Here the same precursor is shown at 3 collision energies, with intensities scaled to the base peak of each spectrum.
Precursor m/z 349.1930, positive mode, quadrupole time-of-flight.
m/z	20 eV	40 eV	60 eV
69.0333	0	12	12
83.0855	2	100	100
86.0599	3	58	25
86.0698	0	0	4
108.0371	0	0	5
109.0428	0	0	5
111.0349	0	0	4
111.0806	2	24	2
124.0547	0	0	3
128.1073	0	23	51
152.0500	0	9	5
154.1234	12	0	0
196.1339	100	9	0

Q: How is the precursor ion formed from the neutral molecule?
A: [M+H]+
Q: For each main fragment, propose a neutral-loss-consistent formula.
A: 154.1234 C9H16NO+, 128.1073 C7H14NO+, 111.0806 C7H11O+, 86.0599 C4H8NO+, 83.0855 C6H11+, 69.0333 C4H5O+
Q: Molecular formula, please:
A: C19H25FN2O3
Q: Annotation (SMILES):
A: CC(CC(=O)N1CCOc2ccc(F)cc21)NC(=O)C1CCCCC1
